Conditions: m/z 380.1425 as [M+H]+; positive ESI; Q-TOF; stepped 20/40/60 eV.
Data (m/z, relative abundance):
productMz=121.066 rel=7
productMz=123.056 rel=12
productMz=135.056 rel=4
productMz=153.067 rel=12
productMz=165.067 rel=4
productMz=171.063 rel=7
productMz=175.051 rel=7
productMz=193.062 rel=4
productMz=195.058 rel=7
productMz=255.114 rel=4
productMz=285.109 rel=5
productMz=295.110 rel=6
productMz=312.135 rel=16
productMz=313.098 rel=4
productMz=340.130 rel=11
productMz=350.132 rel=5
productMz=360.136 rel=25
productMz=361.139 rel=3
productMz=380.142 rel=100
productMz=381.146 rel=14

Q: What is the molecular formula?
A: C18H19F2N3O4
Q: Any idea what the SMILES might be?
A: O=C(Cn1cnc2c(c1=O)COCC2)NCCc1ccc(OC(F)F)cc1
